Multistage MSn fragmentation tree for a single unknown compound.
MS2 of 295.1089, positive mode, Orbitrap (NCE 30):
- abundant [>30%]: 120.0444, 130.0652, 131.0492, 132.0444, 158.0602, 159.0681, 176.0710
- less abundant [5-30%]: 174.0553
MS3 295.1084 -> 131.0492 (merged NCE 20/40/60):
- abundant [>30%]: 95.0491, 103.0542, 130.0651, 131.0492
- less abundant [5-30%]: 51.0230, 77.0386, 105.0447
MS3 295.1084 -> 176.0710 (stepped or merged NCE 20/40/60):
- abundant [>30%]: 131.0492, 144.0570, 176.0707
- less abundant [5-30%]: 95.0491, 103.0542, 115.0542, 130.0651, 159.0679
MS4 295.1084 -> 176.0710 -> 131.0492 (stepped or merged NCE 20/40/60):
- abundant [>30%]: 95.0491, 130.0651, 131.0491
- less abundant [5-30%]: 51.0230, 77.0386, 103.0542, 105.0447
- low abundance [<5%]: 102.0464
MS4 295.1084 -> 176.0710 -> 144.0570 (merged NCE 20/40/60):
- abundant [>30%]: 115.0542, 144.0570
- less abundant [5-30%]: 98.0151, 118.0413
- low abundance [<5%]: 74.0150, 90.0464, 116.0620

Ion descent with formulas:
C17H15N2O3+ -(C8H8N2O2)-> C9H7O+
C17H15N2O3+ -(C7H5NO)-> C10H10NO2+ -(CH3NO)-> C9H7O+
C17H15N2O3+ -(C7H5NO)-> C10H10NO2+ -(H2NO)-> C10H8O+
Adduct: [M+H]+
Formula: C17H14N2O3
Name: PHCCC
Smiles: O=C(Nc1ccccc1)C12CC1C(=NO)c1ccccc1O2
